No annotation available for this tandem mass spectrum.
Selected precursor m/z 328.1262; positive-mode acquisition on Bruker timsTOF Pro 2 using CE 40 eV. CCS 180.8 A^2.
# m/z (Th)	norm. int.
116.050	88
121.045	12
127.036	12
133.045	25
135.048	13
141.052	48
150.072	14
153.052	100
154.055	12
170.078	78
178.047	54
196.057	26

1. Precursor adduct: [M+H]+
2. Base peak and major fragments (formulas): 178.047 C10H6F2N+, 170.078 C9H10F2N+, 153.052 C9H7F2+, 141.052 C8H7F2+, 116.050 C8H6N+
3. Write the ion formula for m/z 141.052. C8H7F2+
4. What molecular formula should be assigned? C18H15F2N3O
5. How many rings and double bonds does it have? 12
6. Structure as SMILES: c12c(F)ccc(F)c1CCN(C(=O)NCc1cccc(C#N)c1)C2
7. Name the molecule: N-[(3-cyanophenyl)methyl]-5,8-difluoro-1,2,3,4-tetrahydroisoquinoline-2-carboxamide
